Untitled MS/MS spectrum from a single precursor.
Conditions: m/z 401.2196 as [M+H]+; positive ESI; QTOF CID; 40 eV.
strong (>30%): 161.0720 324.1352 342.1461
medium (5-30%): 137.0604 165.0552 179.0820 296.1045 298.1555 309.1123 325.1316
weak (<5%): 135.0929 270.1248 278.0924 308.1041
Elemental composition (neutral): C21H28N4O4
Moieties: amide; methoxy; benzene ring; pyrazole
Propose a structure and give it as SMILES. COc1cc(OC)cc(C(=O)NCC2CCn3ncc(C(=O)NC(C)C)c3C2)c1
